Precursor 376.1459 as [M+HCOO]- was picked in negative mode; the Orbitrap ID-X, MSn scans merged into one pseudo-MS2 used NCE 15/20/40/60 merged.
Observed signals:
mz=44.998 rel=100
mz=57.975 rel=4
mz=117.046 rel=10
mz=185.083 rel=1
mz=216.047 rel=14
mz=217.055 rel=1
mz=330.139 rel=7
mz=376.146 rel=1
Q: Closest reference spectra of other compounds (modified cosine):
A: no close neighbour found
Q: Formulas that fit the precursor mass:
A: C8H23ClFN9S (+2.2 ppm), C15H26ClN3OS (-2.5 ppm), C16H21N5OS (+3.1 ppm), C14H23FN3O3P (+4.8 ppm); 22 CHNOPSFCl formulas within 5 ppm
Q: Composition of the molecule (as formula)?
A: C16H21N5OS
Q: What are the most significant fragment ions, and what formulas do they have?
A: 330.139 C16H20N5OS-; 57.975 CNS-
Q: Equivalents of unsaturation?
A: 9
Q: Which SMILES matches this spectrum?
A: CC(C)(C)NC(=O)CSc1nnc2n1CCN2c1ccccc1
